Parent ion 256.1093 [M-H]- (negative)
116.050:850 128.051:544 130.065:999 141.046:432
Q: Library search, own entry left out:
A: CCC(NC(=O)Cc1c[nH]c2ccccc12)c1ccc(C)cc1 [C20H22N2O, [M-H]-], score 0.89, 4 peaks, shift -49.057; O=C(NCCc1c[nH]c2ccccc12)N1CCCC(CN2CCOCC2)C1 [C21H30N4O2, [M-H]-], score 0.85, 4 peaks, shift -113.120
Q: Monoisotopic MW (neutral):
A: 257.1164
Q: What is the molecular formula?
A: C14H15N3O2
Q: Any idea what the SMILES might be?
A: NC(=O)c1cn(CC(=O)NC2CC2)c2ccccc12
Q: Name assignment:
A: 1-[(cyclopropylcarbamoyl)methyl]-1H-indole-3-carboxamide
Q: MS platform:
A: Bruker timsTOF Pro 2
Q: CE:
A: 60 eV
Q: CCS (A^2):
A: 164.2
